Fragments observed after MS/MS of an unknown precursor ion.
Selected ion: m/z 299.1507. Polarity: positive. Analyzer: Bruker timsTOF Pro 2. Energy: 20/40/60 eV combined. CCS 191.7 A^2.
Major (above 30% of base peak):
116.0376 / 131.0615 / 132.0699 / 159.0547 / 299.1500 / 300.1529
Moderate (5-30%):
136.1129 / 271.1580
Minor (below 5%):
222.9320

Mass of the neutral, [M+H]+ basis: 299.1507 - 1.0073 = 298.1434 Da
10 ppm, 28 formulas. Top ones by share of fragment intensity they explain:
C9H18N10S -0.8 ppm, 84%
C16H18N4O2 +1.5 ppm, 90%
C13H19FN4O3 -2.3 ppm, 70%
C9H15FN10O +6.7 ppm, 90%
Candidate C16H18N4O2 preferred (+1.5 ppm, RDBE 10); candidates such as C9H15FN10O achieve the same coverage only with more heteroatom kinds.
Working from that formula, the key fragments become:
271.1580 C15H19N4O+, loss of carbon monoxide (CO)
159.0547 C9H7N2O+, loss of C7H12N2O
132.0699 C8H8N2+, loss of C8H11N2O2
131.0615 C8H7N2+, loss of C8H12N2O2
116.0376 C7H4N2+, loss of C9H15N2O2
Identified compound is 1-cyclopropyl-4-(1-methyl-1H-1,3-benzodiazole-5-carbonyl)piperazin-2-one; C16H18N4O2; Cn1cnc2cc(C(=O)N3CCN(C4CC4)C(=O)C3)ccc21
Remember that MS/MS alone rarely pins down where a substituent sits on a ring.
